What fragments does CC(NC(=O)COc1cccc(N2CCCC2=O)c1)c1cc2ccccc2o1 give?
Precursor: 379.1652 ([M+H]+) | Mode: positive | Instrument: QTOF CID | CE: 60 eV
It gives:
     Mass abundance
===================
 190.0916     0.020
 178.0878     0.025
 162.0914     0.024
 145.0656     1.000
 144.0544     0.032
 135.1045     0.022
 129.0582     0.036
 127.0546     0.309
 122.0586     0.033
 117.0705     0.926
 115.0550     0.926
 106.0632     0.022
  91.0545     0.237
  77.0374     0.027
  77.0357     0.044
CCS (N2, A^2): 177.8
